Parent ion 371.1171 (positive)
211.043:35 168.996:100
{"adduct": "[M+H]+", "neutral_mass": "370.1100", "formula": "C18H18N4O3S", "fragments": "211.043 C10H11O3S+; 168.996 C7H5O3S+", "smiles": "CC(C)S(=O)(=O)c1ccccc1C(=O)Nc1cccc(-c2ncn[nH]2)c1", "name": "2-(propane-2-sulfonyl)-N-[3-(4H-1,2,4-triazol-3-yl)phenyl]benzamide", "instrument": "Orbitrap ID-X", "collision_energy": "NCE 20%"}
